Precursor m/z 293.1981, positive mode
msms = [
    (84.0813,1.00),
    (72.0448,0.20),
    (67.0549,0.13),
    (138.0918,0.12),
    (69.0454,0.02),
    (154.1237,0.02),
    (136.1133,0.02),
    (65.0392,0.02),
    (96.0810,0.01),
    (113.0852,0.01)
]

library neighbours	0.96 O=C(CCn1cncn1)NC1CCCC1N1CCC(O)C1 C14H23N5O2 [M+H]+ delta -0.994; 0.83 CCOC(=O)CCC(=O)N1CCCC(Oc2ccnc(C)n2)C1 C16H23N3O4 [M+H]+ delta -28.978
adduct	[M+H]+
candidate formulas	C12H25FN4O3 (-0.8 ppm), C13H29N2O3P (-2.6 ppm), C15H24N4O2 (+3.1 ppm), C14H29ClN2O2 (-3.2 ppm), C10H22F2N8 (-9.3 ppm); 11 CHNOPSFCl formulas within 10 ppm
formula	C15H24N4O2
fragments	84.0813 C5H10N+; 72.0448 C3H6NO+; 67.0549 C5H7+
smiles	O=C(CCn1cccn1)NC1CCCC1N1CCC(O)C1
name	N-[(1R,2S)-2-(3-hydroxypyrrolidin-1-yl)cyclopentyl]-3-(1H-pyrazol-1-yl)propanamide
instrument	Bruker timsTOF Pro 2
collision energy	60 eV
